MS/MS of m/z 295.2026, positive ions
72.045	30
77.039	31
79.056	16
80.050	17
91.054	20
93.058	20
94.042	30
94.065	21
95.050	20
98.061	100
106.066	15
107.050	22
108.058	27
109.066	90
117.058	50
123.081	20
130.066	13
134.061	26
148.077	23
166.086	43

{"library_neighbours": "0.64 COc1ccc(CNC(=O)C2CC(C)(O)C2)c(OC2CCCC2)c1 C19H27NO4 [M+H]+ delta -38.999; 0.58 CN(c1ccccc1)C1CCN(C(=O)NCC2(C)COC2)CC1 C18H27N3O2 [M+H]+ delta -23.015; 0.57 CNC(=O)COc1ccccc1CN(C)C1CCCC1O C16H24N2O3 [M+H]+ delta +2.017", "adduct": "[M+H]+", "formula": "C16H26N2O3", "precursor_ion": "C16H27N2O3+", "fragments": "166.086 C9H12NO2+; 117.058 C8H7N+; 109.066 C7H9O+; 98.061 C5H8NO+; 77.039 C6H5+", "smiles": "CCc1ccc(C2COCCN2CC(=O)NCC(C)C)o1", "instrument": "Bruker timsTOF Pro 2", "collision_energy": "60 eV", "ccs": "172.4"}
